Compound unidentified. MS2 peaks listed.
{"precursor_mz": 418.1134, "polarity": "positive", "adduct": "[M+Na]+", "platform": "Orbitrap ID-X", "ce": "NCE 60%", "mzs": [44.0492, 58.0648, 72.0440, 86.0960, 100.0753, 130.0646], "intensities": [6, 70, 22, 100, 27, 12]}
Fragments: 100.0753 C5H10NO+; 72.0440 C3H6NO+; 58.0648 C3H8N+
Diagnostic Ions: 130.0646 = indolylmethyl (quinolinium)
Formula: C18H22ClN3O5
Smiles: COC(=O)CCC(NC(=O)NCCc1c[nH]c2ccc(Cl)cc12)C(=O)OC
